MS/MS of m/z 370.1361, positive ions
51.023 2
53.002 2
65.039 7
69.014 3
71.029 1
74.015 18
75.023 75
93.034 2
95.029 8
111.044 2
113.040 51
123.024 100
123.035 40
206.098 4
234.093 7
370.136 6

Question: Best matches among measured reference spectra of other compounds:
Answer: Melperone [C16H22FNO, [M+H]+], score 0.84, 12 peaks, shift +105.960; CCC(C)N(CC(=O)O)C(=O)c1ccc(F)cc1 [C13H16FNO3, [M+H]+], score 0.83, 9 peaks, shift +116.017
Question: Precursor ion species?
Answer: [M+H]+
Question: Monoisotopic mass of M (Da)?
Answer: 369.1289
Question: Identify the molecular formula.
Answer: C20H17F2N3O2
Question: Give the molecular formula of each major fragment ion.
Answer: 206.098 C12H13FNO+; 123.024 C7H4FO+; 95.029 C6H4F+; 75.023 C6H3+; 65.039 C5H5+
Question: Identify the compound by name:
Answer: (R)-ADX-47273
Question: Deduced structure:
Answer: c1(-c2noc(C3CCCN(C(=O)c4ccc(F)cc4)C3)n2)ccc(F)cc1
Question: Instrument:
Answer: Orbitrap ID-X, MSn scans merged into one pseudo-MS2
Question: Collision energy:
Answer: stepped or merged NCE 20/30/40/60
